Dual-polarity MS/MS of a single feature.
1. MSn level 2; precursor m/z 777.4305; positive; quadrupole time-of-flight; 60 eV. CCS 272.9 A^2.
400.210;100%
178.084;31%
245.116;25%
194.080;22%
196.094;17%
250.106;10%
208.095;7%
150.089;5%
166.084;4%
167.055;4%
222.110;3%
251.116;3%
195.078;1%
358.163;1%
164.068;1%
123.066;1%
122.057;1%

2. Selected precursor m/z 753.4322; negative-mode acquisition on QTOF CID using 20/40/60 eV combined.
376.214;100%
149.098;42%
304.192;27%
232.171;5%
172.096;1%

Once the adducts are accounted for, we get 377.2206 from 777.4305 as [2M+Na]+, 377.2197 from 753.4322 as [2M-H]-.
1. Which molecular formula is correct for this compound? C21H31NO5
2. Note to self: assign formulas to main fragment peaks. from the [2M+Na]+ precursor, 400.210 C21H31NNaO5+; 250.106 C11H17NNaO4+; 196.094 C8H15NNaO3+; 194.080 C8H13NNaO3+; 178.084 C8H13NNaO2+
3. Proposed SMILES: O1CCC(N(CCC(=O)O)C(=O)C(C)Oc2cc(C)ccc2C(C)C)CC1
